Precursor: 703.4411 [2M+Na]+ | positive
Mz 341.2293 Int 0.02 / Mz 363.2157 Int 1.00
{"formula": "C20H28N4O", "fragments": "363.2157 C20H28N4NaO+", "rdbe": "9", "instrument": "Bruker timsTOF Pro 2", "collision_energy": "60 eV", "ccs": "259.3"}
